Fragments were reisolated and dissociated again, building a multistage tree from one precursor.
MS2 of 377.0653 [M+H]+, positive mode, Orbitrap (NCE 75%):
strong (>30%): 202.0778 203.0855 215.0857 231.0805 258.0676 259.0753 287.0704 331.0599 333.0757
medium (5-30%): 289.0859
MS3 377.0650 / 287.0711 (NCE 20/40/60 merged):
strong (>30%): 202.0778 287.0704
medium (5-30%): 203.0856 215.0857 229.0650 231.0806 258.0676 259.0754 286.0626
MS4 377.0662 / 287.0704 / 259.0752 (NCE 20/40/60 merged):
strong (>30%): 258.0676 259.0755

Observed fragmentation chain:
C21H13O7+, minus C2H2O4 gives C19H11O3+, minus CO gives C18H11O2+
1. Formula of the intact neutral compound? C21H12O7
2. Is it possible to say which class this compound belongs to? 1-benzopyrans
3. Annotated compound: 6-Carboxyfluorescein
4. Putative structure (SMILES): O=C(O)c1ccc2c(c1)C1(OC2=O)c2ccc(O)cc2Oc2cc(O)ccc21
